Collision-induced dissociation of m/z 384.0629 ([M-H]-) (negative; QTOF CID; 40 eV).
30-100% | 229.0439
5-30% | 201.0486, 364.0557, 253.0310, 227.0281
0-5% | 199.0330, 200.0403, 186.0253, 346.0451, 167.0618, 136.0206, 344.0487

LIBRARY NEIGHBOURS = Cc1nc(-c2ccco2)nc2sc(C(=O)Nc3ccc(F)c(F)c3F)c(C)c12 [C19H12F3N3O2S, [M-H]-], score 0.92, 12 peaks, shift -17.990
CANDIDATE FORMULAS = C14H25ClNO3PS2 (-0.1 ppm), C11H21Cl2F3N3O2P (+0.3 ppm), C19H13F2N3O2S (+1.4 ppm), C9H23Cl2FN5O2PS (+7.9 ppm), C16H14ClF6NO (+8.7 ppm); 182 CHNOPSFCl formulas within 10 ppm
FORMULA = C19H13F2N3O2S
PRECURSOR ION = C19H12F2N3O2S-
GROUPS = amide; benzene ring; furan; thiophene; pyrimidine; aryl fluoride
SMILES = Cc1nc(-c2ccco2)nc2sc(C(=O)Nc3ccc(F)cc3F)c(C)c12
